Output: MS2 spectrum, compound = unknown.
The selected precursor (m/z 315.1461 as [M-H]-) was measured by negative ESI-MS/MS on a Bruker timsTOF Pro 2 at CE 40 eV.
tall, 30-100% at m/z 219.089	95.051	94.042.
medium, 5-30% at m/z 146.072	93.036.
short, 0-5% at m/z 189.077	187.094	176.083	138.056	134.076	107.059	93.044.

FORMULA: C16H20N4O3
SMILES: Cc1cc(C)c(C(=O)NC2CCOCC2Nc2ccncn2)o1
